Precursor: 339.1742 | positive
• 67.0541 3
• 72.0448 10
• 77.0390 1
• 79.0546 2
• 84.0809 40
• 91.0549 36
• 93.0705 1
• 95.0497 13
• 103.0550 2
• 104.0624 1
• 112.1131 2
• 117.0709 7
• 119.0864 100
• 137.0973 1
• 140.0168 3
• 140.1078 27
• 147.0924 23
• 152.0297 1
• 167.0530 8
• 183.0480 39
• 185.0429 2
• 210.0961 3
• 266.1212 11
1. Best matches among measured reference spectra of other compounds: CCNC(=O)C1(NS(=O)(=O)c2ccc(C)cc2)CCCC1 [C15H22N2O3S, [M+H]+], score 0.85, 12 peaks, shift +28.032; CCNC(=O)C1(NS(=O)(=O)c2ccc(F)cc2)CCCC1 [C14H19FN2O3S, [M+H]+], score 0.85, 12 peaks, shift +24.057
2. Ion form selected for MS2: [M+H]+
3. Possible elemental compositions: C7H22ClF3N10 (-0.1 ppm), C17H26N2O3S (+1.5 ppm), C18H27O4P (+6.6 ppm), C17H29ClF2S (+6.7 ppm), C15H25F3N2OS (+8.7 ppm); 43 CHNOPSFCl formulas within 10 ppm
4. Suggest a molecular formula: C17H26N2O3S
5. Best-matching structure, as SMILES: CCNC(=O)C1(NS(=O)(=O)c2ccc(C(C)C)cc2)CCCC1
6. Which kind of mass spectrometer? Bruker timsTOF Pro 2
7. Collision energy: 40 eV
8. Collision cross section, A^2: 181.8
